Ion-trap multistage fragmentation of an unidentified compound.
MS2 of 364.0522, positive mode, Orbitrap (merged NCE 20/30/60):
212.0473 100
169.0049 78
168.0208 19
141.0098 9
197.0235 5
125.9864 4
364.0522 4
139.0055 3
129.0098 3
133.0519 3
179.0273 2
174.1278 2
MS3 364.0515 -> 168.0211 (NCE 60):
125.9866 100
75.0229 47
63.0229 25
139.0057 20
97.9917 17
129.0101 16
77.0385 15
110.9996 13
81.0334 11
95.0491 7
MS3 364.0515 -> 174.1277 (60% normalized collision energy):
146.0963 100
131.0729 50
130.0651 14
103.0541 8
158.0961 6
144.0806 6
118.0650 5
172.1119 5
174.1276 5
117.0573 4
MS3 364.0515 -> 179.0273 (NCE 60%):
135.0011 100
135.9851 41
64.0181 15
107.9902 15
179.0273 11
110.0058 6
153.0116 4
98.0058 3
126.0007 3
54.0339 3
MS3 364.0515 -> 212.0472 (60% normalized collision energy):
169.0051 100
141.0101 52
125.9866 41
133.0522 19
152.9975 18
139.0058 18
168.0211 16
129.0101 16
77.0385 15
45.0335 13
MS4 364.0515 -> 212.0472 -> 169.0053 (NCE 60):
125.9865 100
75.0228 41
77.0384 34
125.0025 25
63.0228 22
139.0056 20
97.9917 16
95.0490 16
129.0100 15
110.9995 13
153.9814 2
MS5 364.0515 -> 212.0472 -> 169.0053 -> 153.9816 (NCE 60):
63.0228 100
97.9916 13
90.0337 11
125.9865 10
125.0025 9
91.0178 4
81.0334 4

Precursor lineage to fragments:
C16H15ClN3O3S+ -(C8H8N2O2S)-> C8H7ClNO+
C16H15ClN3O3S+ -(C8H8ClNO2)-> C8H7N2OS+
C16H15ClN3O3S+ -(C6H4N2OS)-> C10H11ClNO2+ -(C2H5N)-> C8H6ClO2+ -(CH3)-> C7H3ClO2+
What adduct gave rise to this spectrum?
[M+H]+
Best-fit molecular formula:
C16H14ClN3O3S
Proposed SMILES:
COc1cc(Cl)ccc1C(=O)NCCn1cnc2ccsc2c1=O
